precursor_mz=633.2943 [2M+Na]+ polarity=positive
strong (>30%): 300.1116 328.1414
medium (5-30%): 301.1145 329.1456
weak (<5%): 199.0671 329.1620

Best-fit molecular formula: C19H19N3O. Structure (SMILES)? Cc1nc2c(C(=O)NC3(c4ccccc4)CCC3)cccc2[nH]1. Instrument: Bruker timsTOF Pro 2. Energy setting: 60 eV. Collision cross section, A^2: 252.6.
